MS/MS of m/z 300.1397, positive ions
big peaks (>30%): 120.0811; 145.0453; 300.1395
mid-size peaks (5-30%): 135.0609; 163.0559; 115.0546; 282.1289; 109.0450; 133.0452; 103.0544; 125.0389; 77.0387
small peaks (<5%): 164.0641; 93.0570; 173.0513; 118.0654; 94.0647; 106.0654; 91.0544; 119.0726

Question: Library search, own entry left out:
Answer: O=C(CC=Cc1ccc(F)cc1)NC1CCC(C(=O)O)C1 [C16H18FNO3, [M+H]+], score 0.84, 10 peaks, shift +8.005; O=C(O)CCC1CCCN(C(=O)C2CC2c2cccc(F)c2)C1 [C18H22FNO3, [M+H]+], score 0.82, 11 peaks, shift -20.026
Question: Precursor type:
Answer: [M+H]+
Question: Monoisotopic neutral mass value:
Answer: 299.1322
Question: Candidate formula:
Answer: C18H18FNO2
Question: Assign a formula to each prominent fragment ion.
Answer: 145.0453 C10H6F+; 135.0609 C9H8F+; 120.0811 C8H10N+
Question: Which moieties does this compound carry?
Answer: amide; alcohol; benzene ring; aryl fluoride
Question: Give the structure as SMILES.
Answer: O=C(Nc1ccc(CCO)cc1)C1CC1c1cccc(F)c1
Question: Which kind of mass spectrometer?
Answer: Bruker timsTOF Pro 2
Question: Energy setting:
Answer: 20/40/60 eV combined
Question: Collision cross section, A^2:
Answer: 179.6
